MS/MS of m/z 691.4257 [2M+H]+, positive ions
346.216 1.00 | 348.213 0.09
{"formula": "C16H31N3O3S", "instrument": "Bruker timsTOF Pro 2", "collision_energy": "20 eV", "ccs": "275.1"}
